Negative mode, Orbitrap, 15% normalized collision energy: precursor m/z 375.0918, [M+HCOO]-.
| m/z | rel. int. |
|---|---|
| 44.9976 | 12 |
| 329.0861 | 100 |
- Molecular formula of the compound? C18H16ClFN2O
- Can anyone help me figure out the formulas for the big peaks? 329.0861 C18H15ClFN2O-
- Losses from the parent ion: CH2O2 (formic acid from the adduct) to 329.0861
- Any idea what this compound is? N-[(3-CHLORO-4-FLUOROPHENYL)METHYL]-3-(1H-INDOL-5-YL)PROPANAMIDE
- Canonical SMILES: O=C(CCc1ccc2[nH]ccc2c1)NCc1ccc(F)c(Cl)c1
